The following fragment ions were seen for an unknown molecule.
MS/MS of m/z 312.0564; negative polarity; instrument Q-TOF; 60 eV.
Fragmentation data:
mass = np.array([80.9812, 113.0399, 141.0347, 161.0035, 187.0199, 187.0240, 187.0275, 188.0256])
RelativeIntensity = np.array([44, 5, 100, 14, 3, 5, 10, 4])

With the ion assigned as [M-H]-, the free molecule has mass 312.0564 + 1.0073 = 313.0637.
formula_candidates=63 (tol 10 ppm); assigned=C14H11N5O2S; error=+1.1 ppm; rdbe=12
Consistent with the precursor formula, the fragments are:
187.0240 C11H7OS-, loss of C3H3N5O
80.9812 C4HS-, loss of C10H9N5O2
We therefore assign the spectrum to [nH]1nnnc1CNC(=O)c1cc2c(s1)-c1ccccc1OC2, a compound of formula C14H11N5O2S.
